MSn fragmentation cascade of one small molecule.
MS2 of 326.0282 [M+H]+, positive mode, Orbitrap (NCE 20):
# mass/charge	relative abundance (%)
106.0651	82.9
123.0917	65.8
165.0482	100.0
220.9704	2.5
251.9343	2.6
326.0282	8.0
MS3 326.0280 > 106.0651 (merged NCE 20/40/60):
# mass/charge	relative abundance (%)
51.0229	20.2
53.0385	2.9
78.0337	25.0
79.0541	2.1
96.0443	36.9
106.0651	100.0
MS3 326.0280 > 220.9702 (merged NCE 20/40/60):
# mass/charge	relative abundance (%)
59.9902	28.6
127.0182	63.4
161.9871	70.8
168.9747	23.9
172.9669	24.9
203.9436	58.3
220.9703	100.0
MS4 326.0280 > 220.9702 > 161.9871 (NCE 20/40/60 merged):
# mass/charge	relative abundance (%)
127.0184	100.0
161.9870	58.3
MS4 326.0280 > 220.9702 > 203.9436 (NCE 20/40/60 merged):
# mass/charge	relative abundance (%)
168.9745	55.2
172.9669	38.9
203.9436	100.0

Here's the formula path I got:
C14H14Cl2N3S+ -(C7H6Cl2N2S)-> C7H8N+
C14H14Cl2N3S+ -(C7H7N)-> C7H7Cl2N2S+ -(CHNS)-> C6H6Cl2N+
C14H14Cl2N3S+ -(C7H7N)-> C7H7Cl2N2S+ -(H3N)-> C7H4Cl2NS+
Q: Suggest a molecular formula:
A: C14H13Cl2N3S
Q: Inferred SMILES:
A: S=C(NCCc1ccccn1)Nc1ccc(Cl)c(Cl)c1
